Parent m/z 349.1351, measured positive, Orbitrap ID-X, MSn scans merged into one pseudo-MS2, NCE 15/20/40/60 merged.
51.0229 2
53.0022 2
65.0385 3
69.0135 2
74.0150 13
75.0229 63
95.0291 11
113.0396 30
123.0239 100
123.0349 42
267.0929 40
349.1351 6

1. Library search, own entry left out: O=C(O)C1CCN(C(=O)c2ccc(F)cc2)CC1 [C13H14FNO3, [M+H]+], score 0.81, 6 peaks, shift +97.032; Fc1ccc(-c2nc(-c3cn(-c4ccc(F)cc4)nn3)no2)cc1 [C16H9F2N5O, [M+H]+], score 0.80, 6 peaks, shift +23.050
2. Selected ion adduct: [M+H]+
3. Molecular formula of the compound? C21H17FN2O2
4. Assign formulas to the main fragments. 267.0929 C16H12FN2O+; 123.0239 C7H4FO+; 75.0229 C6H3+
5. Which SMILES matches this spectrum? Cc1ccc(C2CC(c3ccccc3)=NN2C(=O)c2ccc(F)cc2)o1
